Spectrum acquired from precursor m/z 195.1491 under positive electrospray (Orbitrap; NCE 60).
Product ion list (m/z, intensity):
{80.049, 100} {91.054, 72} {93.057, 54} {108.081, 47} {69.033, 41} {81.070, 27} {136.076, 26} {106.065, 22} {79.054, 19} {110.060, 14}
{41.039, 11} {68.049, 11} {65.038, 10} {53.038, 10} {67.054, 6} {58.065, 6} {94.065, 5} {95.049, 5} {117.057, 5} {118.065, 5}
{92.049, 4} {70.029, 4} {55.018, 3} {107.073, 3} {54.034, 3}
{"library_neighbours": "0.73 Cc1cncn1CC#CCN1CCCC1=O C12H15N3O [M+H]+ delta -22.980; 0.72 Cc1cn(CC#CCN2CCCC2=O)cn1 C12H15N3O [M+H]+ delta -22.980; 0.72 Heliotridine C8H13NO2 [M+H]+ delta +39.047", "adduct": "[M]+", "formula": "C11H19N2O+", "fragments": "136.076 C8H10NO+; 108.081 C7H10N+; 106.065 C7H8N+; 93.057 C6H7N+; 91.054 C7H7+; 81.070 C6H9+; 80.049 C5H6N+; 69.033 C4H5O+", "neutral_losses": "C3H9N (trimethylamine) to 136.076", "class": "Pyrrolidines / N-alkylpyrrolidines", "smiles": "C[N+](C)(C)CC#CCN1CCCC1=O", "name": "Oxotremorine M"}
